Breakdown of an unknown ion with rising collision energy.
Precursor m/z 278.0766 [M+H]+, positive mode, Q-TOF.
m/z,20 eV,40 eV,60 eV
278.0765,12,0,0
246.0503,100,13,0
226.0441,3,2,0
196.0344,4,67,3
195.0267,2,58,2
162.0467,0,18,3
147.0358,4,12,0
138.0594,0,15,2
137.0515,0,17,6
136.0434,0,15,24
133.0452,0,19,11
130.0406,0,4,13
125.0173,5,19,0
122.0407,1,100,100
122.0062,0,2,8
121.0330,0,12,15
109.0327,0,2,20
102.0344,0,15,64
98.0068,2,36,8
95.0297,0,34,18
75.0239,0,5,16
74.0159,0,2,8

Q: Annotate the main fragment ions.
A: 246.0503 C12H9FN3S+, 196.0344 C8H7FN3S+, 162.0467 C8H5FN3+, 147.0358 C8H4FN2+, 95.0297 C6H4F+
Q: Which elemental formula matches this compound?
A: C13H12FN3OS
Q: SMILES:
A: COCC#CCSc1nnc(-c2ccccc2F)[nH]1
